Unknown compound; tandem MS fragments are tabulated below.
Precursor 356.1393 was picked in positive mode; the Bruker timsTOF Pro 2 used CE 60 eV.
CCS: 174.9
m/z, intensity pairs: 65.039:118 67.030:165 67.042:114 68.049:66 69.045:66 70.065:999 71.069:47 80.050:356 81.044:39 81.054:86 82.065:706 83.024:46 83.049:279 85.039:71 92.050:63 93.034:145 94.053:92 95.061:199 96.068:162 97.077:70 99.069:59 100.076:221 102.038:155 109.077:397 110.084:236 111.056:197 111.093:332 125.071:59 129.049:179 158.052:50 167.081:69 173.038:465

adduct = [M+H]+
precursor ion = C14H22N5O4S+
fragments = 109.077 C6H9N2+; 82.065 C5H8N+; 70.065 C4H8N+
formula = C14H21N5O4S
groups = sulfonamide; imidazole
smiles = Cc1noc(C2CCC(CNS(=O)(=O)c3c[nH]c(C(C)C)n3)O2)n1
